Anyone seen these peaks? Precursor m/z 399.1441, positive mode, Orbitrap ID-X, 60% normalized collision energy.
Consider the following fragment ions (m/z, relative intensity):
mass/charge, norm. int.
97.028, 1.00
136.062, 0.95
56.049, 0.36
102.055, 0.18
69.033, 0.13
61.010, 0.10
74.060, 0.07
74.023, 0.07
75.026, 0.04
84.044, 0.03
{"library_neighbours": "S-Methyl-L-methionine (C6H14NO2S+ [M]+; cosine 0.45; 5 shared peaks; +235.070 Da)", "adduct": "[M]+", "formula": "C15H23N6O5S+", "np_class": "Carbohydrates; Nucleosides", "groups": "carboxylic acid; alcohol; primary amine; imidazole; pyrimidine", "smiles": "C1(O)C(C[S+](C)CCC(N)C(=O)O)OC(n2cnc3c(N)ncnc32)C1O", "name": "S-adenosyl-L-methionine", "reported_from": "Homo sapiens, Arabidopsis thaliana"}
